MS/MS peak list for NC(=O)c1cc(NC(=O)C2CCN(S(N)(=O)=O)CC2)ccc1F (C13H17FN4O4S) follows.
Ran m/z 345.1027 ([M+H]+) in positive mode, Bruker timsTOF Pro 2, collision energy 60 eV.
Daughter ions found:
+++ >30%: 82.0652 105.0453 84.0805 133.0412
++ 5-30%: 163.0521 138.0343 65.0388 188.0774 153.0486 150.0352 145.0407 120.0420 155.0519 79.0312 136.0379 121.0080 134.0396 189.0829 109.0079 166.0851
Collision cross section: 175.0
